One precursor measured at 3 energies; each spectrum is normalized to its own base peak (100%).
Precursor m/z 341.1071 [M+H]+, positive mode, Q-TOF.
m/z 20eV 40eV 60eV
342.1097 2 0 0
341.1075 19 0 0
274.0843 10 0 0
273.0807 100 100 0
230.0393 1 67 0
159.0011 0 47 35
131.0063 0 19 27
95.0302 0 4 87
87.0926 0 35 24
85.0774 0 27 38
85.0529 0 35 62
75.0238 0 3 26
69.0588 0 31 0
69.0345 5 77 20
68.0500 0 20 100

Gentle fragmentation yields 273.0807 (C12H15ClFN2O2+) as the main ion, while stronger fragmentation makes 68.0500 (C4H6N+) the main ion.
{"fragments": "273.0807 C12H15ClFN2O2+, 159.0011 C7H5ClFO+, 131.0063 C6H5ClF+, 95.0302 C6H4F+, 87.0926 C4H11N2+, 85.0774 C4H9N2+, 85.0529 C4H7NO+, 69.0588 C4H7N+", "formula": "C16H18ClFN2O3", "smiles": "O=C(COc1cccc(Cl)c1F)N1CCN(C(=O)C2CC2)CC1"}
